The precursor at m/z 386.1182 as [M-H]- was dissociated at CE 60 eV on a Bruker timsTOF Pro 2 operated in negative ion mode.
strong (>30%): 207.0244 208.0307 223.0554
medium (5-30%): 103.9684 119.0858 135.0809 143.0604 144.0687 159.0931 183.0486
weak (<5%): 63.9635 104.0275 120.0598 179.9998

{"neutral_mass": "387.1253", "precursor_ion": "C19H20N3O4S-", "fragments": "183.0486 C9H11O2S-, 143.0604 C9H7N2-, 119.0858 C9H11-", "formula": "C19H21N3O4S", "rdbe": "11", "groups": "aniline nitrogen, sulfonamide, benzene ring", "smiles": "CCOc1ccc(-c2nnc(NS(=O)(=O)c3cccc(C(C)C)c3)o2)cc1"}
